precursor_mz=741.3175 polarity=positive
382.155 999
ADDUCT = [2M+Na]+
NEUTRAL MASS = 359.1645
FORMULA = C19H22FN3O3
INSTRUMENT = Bruker timsTOF Pro 2
COLLISION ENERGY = 40 eV
CCS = 275.1
